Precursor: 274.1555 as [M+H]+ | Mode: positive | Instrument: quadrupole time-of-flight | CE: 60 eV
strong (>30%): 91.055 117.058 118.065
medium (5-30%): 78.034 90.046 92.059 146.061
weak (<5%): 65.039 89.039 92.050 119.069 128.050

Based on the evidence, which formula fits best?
C15H19N3O2
Structure, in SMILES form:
C(=O)(NC1CCC(=O)NC1C)c1cccnc1C1CC1
